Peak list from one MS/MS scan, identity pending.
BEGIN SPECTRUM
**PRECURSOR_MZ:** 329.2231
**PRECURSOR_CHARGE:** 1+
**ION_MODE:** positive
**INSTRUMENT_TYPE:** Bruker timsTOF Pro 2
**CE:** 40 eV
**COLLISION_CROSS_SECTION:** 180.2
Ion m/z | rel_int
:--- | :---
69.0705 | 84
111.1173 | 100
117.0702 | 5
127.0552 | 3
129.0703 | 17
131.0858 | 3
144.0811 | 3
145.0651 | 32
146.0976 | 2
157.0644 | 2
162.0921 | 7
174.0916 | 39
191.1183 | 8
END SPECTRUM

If [M+H]+ is correct, the neutral compound is 329.2231 - 1.0073 = 328.2158 Da.
20 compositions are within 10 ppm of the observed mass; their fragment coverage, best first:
C20H28N2O2 +2.3 ppm, 98%
C15H29ClN6 +4.9 ppm, 88%
C10H26F2N8O2 +3.5 ppm, 77%
C13H25FN8O +7.0 ppm, 70%
C25H28 -10.0 ppm, 69%
Taking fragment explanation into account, C20H28N2O2 ranks highest (+2.3 ppm; RDBE 8).
Main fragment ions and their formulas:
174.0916 C11H12NO+, loss of C9H17NO
145.0651 C10H9O+, loss of C10H20N2O
129.0703 C10H9+, loss of C10H20N2O2
111.1173 C8H15+, loss of C12H14N2O2
69.0705 C5H9+, loss of C15H20N2O2
Structural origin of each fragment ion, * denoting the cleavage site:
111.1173 *C1(C)CCCCCC1
The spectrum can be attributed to rac-(3R,4S)-1-(1-methylcycloheptanecarbonyl)-4-phenylpyrrolidine-3-carboxamide, C20H28N2O2, CC1(C(=O)N2CC(C(N)=O)C(c3ccccc3)C2)CCCCCC1.
